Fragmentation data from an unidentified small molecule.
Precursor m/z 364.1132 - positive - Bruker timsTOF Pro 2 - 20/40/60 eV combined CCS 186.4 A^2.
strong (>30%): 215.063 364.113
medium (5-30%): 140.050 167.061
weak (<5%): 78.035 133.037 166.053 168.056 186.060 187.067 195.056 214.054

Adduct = [M+H]+
Neutral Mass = 363.1053
Precursor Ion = C17H19FN3O3S+
Fragments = 215.063 C12H8FN2O+
Formula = C17H18FN3O3S
Rdbe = 10
Groups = amide, aniline nitrogen, benzene ring, pyridine, aryl fluoride
Smiles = O=C(NCC1CCS(=O)(=O)C1)c1cccnc1Nc1ccccc1F
